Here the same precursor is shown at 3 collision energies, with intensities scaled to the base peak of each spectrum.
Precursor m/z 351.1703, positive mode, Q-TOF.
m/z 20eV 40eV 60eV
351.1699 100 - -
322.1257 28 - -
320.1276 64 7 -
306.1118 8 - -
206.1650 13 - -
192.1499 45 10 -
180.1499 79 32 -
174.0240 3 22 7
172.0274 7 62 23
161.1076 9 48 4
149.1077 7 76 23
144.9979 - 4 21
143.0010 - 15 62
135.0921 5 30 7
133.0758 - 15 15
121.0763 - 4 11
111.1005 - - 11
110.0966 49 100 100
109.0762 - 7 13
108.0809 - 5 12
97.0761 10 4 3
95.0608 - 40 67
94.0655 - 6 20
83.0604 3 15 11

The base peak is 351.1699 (C16H24ClN6O+) when the collision energy is low and 110.0966 (C7H12N+) when it is high.
PRECURSOR_TYPE:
[M+H]+
Which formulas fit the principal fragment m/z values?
320.1276 C15H19ClN5O+; 192.1499 C11H18N3+; 180.1499 C10H18N3+; 172.0274 C6H7ClN3O+; 161.1076 C10H13N2+; 149.1077 C9H13N2+; 143.0010 C5H4ClN2O+; 135.0921 C8H11N2+
Molecular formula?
C16H23ClN6O
Any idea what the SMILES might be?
COc1ncc(Cl)c(NCC2CCCN(C)C2c2ccnn2C)n1
Exam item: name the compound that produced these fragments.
5-chloro-2-methoxy-N-{[(2R,3S)-1-methyl-2-(1-methyl-1H-pyrazol-5-yl)piperidin-3-yl]methyl}pyrimidin-4-amine
